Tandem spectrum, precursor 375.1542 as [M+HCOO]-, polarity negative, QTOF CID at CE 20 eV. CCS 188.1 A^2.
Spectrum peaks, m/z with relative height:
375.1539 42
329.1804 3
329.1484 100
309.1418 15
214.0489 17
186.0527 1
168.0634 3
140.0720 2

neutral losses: CH2O2 (formic acid from the adduct) to 329.1484
formula: C16H21F3N2O2
smiles: Cc1cc(C(F)(F)F)ccc1CNC(=O)NC1CCC(CO)C1
